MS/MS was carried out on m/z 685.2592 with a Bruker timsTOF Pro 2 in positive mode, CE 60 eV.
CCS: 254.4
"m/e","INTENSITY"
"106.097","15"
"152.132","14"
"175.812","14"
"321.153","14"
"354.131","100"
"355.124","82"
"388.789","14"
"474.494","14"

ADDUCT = [2M+Na]+
FORMULA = C17H21N3O2S
SMILES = CCc1csc(C2CCCN(C(=O)c3ccc(=O)n(C)c3)C2)n1
